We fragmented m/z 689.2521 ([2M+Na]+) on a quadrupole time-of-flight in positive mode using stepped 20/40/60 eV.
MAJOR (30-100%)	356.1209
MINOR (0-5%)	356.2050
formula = C17H20FN3OS
